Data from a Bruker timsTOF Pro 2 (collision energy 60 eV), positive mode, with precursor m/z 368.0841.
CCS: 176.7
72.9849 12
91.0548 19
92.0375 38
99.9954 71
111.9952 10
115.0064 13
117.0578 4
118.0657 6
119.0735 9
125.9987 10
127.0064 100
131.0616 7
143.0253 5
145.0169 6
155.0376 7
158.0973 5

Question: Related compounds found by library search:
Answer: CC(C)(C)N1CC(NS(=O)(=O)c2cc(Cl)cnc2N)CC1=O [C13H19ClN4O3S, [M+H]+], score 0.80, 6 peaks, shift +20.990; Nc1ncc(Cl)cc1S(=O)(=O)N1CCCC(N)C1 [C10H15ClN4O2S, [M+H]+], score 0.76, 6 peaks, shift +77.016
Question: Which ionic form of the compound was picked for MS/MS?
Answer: [M+H]+
Question: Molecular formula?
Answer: C16H18ClN3O3S
Question: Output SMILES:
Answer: CC1CN(S(=O)(=O)c2cc(Cl)cnc2N)C(c2ccccc2)CO1
Question: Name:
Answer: 5-chloro-3-[(2-methyl-5-phenylmorpholin-4-yl)sulfonyl]pyridin-2-amine
